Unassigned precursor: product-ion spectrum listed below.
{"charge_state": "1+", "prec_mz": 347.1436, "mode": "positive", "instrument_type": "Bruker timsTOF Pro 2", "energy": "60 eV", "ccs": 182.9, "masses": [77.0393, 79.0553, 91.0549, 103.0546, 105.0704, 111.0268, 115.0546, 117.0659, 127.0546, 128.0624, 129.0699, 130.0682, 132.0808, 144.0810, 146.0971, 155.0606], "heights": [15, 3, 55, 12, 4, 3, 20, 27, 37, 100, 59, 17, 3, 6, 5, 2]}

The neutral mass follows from [M+H]+ as 347.1436 - 1.0073 = 346.1363 Da.
Mass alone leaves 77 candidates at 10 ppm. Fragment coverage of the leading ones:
C16H16F2N6O +2.8 ppm, 95%
C9H24FN6O3PS +3.2 ppm, 95%
C18H22N2O3S +3.5 ppm, 100%
With C18H22N2O3S, the peak at m/z 111.0268 becomes C6H7S+; with C16H16F2N6O it stays unassigned.
C18H22N2O3S explains the most fragment signal, so it is taken as the formula (+3.5 ppm, 9 rings plus double bonds).
Peak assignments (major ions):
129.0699 C10H9+, loss of C8H14N2O3S
128.0624 C10H8+, loss of C8H15N2O3S
127.0546 C10H7+, loss of C8H16N2O3S
115.0546 C9H7+, loss of C9H16N2O3S
103.0546 C8H7+, loss of C10H16N2O3S
91.0549 C7H7+, loss of C11H16N2O3S; benzyl/tropylium
77.0393 C6H5+, loss of C12H18N2O3S; phenyl
Assign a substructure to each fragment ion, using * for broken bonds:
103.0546 *CC(*)c1ccccc1
77.0393 *c1ccccc1
Matched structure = rac-2-methoxy-5-methyl-N-[(3R,4S)-4-phenylpyrrolidin-3-yl]benzene-1-sulfonamide, C18H22N2O3S, COc1ccc(C)cc1S(=O)(=O)NC1CNCC1c1ccccc1
